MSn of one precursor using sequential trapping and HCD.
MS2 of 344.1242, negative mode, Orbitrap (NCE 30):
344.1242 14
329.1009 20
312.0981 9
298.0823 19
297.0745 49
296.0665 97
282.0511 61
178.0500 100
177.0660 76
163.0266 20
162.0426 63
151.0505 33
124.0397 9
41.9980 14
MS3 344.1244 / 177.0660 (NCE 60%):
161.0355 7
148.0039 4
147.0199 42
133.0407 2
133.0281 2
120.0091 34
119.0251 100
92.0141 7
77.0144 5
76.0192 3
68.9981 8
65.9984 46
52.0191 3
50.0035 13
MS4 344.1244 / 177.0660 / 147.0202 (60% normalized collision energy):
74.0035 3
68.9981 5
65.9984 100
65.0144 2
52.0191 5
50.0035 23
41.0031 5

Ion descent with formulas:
C17H18N3O5-, minus C8H9NO3 gives C9H9N2O2-, minus C2H6 gives C7H3N2O2-
{"adduct": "[M-H]-", "formula": "C17H19N3O5", "smiles": "COc1cc(OC)c(OC)cc1C=NNC(=O)c1ccc(=O)n(C)c1"}
